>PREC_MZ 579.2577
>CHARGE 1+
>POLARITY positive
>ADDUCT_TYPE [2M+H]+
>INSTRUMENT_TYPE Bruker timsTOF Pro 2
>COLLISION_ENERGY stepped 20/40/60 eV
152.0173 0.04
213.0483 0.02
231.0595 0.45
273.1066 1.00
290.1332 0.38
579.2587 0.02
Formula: C15H19N3OS
Fragments: 290.1332 C15H20N3OS+, 273.1066 C15H17N2OS+, 231.0595 C12H11N2OS+
Smiles: Cc1cc(CN)cc(NC(=O)c2ncsc2C(C)C)c1
